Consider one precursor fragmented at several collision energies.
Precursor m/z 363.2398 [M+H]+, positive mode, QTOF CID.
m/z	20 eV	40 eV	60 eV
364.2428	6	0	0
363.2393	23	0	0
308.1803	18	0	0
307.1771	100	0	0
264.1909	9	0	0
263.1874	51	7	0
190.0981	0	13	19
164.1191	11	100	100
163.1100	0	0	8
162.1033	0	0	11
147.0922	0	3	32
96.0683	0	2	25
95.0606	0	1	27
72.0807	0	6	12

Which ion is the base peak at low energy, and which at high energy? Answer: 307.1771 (C15H23N4O3+) and 164.1191 (C9H14N3+), respectively.
1. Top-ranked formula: C19H30N4O3
2. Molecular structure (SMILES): CC(C)C(NC(=O)OC(C)(C)C)C(=O)Nc1ccc(N2CCCC2)cn1
